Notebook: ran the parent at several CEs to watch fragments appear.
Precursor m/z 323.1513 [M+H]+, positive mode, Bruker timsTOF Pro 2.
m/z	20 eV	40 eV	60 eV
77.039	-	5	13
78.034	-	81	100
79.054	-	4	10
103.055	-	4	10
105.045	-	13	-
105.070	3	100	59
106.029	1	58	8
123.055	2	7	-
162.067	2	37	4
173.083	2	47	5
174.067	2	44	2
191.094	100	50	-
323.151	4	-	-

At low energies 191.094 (C9H11N4O+) dominates the spectrum; 78.034 (C5H4N+) does so at high energies.
formula	C18H18N4O2
smiles	Cc1cccc(CC(=O)NCCc2noc(-c3ccccn3)n2)c1
name	2-(3-methylphenyl)-N-{2-[5-(pyridin-2-yl)-1,2,4-oxadiazol-3-yl]ethyl}acetamide
